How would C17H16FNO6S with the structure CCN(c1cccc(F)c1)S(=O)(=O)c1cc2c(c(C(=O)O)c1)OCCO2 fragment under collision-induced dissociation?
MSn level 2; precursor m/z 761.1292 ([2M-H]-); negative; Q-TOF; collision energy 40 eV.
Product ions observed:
{(138.0728 164) [C8H9FN-]  (202.0348 355) [C8H9FNO2S-]  (336.0714 999) [C16H15FNO4S-]  (380.0613 48) [C17H15FNO6S-]}
